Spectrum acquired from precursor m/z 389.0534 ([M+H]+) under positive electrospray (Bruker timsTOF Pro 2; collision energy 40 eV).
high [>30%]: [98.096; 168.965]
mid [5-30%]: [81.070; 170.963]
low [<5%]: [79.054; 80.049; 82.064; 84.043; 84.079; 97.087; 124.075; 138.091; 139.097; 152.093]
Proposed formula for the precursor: C15H22BrN2O3S+. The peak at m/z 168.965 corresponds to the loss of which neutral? C8H16N2O3S. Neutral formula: C15H21BrN2O3S. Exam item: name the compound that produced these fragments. 1-(4-amino-2-methylpiperidin-1-yl)-2-[(3-bromophenyl)methanesulfonyl]ethan-1-one. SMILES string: CC1CC(N)CCN1C(=O)CS(=O)(=O)Cc1cccc(Br)c1.
